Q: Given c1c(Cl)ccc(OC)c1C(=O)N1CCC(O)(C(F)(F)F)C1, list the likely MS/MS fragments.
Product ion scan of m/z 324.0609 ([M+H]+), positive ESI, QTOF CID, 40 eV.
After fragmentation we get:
     Ion m/z       height   annotation
======================================
     77.0393         0.03
    111.0001         0.10      C6H4Cl+
    113.0157         0.02      C6H6Cl+
    125.9873         0.08     C6H3ClO+
    153.9820         0.04    C7H3ClO2+
    169.0056         1.00    C8H6ClO2+
Ion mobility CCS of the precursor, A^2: 166.2
